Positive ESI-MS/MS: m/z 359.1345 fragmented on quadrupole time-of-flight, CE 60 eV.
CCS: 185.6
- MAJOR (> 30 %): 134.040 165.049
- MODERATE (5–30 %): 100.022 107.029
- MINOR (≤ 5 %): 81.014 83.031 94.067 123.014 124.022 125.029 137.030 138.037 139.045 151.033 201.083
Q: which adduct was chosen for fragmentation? [M+H]+. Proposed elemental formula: C18H19FN4OS. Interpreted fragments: 134.040 C8H5FN+; 107.029 C7H4F+; 100.022 C4H6NS+. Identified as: N-{1-[(5-cyano-2-fluorophenyl)methyl]-3-(4-methyl-1,3-thiazol-2-yl)pyrrolidin-3-yl}acetamide. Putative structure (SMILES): CC(=O)NC1(c2nc(C)cs2)CCN(Cc2cc(C#N)ccc2F)C1.
